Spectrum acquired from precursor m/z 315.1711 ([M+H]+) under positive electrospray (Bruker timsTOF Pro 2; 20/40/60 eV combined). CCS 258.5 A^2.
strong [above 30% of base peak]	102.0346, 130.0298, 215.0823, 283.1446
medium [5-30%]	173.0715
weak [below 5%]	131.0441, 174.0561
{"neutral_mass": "314.1630", "formula": "C18H22N2O3", "fragments": "283.1446 C17H19N2O2+; 215.0823 C12H11N2O2+; 130.0298 C8H4NO+", "smiles": "c1cc(C#N)ccc1C(=O)N1CCOCC1C1CCCC1OC"}
